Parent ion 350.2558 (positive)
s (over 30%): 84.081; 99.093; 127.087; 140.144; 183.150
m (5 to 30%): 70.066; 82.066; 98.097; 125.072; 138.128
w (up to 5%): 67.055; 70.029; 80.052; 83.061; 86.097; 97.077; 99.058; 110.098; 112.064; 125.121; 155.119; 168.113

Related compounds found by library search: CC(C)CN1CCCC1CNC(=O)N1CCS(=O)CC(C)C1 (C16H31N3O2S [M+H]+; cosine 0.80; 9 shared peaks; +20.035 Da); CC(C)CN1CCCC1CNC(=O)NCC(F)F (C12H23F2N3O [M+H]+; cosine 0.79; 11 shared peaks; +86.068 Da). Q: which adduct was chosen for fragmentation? [M+H]+. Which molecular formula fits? C18H31N5O2. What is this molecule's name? N-[1-(2-methylpropyl)piperidin-4-yl]-4-[(1,2-oxazol-3-yl)methyl]piperazine-1-carboxamide. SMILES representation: CC(C)CN1CCC(NC(=O)N2CCN(Cc3ccon3)CC2)CC1. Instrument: Bruker timsTOF Pro 2. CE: 60 eV. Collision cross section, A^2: 187.1.
